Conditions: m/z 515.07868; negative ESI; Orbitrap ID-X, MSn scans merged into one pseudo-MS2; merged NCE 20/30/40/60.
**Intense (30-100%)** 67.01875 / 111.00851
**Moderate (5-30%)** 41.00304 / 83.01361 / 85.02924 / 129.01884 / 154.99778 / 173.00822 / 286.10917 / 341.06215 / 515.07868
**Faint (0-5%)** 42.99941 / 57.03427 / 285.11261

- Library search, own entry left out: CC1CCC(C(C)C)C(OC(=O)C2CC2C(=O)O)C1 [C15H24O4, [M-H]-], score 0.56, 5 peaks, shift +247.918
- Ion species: [M-H]-
- Monoisotopic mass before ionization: 516.0874
- Give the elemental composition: C20H23BCl2N2O9
- Tentative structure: CC(C)CC(NC(=O)CNC(=O)c1cc(Cl)ccc1Cl)B1OC(=O)C(CC(=O)O)(CC(=O)O)O1
- Identify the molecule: Ixazomib
